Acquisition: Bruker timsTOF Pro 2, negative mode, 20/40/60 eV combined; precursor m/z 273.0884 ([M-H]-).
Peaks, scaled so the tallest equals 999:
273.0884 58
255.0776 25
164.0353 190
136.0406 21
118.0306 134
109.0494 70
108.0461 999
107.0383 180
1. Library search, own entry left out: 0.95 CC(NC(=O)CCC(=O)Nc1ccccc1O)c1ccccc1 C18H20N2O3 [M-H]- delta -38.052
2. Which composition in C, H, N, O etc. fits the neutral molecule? C14H14N2O4
3. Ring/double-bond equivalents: 9
4. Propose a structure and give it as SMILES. CC(NC(=O)c1ccoc1)C(=O)Nc1ccccc1O
5. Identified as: 2-[(furan-3-yl)formamido]-N-(2-hydroxyphenyl)propanamide
